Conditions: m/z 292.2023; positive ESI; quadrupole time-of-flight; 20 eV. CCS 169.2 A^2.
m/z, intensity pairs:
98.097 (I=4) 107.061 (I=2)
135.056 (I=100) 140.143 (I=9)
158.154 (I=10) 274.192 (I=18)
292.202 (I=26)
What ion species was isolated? [M+H]+
Uncharged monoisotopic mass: 291.1947
Composition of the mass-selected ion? C16H26N3O2+
Main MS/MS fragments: 274.192 C16H24N3O+; 158.154 C9H20NO+; 140.143 C9H18N+; 135.056 C7H7N2O+; 98.097 C6H12N+
Annotation, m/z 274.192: C16H24N3O+
Losses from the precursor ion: H2O (water) to 274.192
Which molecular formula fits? C16H25N3O2
Total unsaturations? 6
Which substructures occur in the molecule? amide, alcohol
Proposed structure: CC(O)CC1CCCCCN1C(=O)CCc1cnccn1
